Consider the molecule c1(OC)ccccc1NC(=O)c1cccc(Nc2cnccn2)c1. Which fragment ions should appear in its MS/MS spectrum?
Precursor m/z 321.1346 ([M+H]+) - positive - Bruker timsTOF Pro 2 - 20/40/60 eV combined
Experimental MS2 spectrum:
92.050; 0.034 C6H6N+
102.035; 0.039 C7H4N+
116.050; 0.065
143.061; 0.146
169.064; 0.072
170.072; 0.628 C10H8N3+
198.068; 1.000 C11H8N3O+
321.136; 0.022 C18H17N4O2+
CCS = 181.2
